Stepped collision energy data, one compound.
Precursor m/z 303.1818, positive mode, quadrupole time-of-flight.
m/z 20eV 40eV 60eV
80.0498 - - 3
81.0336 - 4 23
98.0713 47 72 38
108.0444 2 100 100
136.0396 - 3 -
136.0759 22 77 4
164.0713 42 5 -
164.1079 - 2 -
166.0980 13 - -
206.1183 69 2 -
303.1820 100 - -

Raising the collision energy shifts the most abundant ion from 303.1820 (C16H23N4O2+) to 108.0444 (C6H6NO+).
Q: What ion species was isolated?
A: [M+H]+
Q: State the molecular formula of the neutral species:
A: C16H22N4O2
Q: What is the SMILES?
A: C(C)Oc1ccc(NC(=O)CC(C)n2nc(C)nc2C)cc1
Q: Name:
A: 3-(3,5-dimethyl-1H-1,2,4-triazol-1-yl)-N-(4-ethoxyphenyl)butanamide
